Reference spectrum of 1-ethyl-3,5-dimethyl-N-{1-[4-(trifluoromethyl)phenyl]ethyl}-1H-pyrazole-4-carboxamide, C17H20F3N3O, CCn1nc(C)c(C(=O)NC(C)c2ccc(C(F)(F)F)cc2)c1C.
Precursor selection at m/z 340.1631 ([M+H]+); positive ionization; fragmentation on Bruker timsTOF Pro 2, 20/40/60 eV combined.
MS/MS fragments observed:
95.0607 <3> "C5H7N2+"
97.0764 <28> "C5H9N2+"
122.0479 <3> "C6H6N2O+"
123.0559 <11> "C6H7N2O+"
125.1079 <29> "C7H13N2+"
133.0454 <22>
151.0871 <11> "C8H11N2O+"
153.0514 <13> "C9H7F2+"
168.1135 <4> "C8H14N3O+"
173.0577 <11> "C9H8F3+"
340.1639 <100> "C17H21F3N3O+"
